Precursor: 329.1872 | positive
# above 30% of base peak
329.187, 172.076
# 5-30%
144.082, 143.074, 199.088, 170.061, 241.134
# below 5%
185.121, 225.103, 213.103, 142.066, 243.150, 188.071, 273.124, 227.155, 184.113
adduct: [M+H]+
candidate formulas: C16H31ClF2S (-1.2 ppm), C19H24N2O3 (+3.8 ppm), C17H26F2N2S (+4.4 ppm), C19H24F4 (-4.5 ppm); 37 CHNOPSFCl formulas within 10 ppm
formula: C19H24N2O3
groups: amide, methoxy, benzene ring, pyridine, morpholine
smiles: COCC1CN(C(=O)c2ccc3nc(C)ccc3c2)CC(C)(C)O1
instrument: Bruker timsTOF Pro 2
collision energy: 40 eV
ccs: 187.2
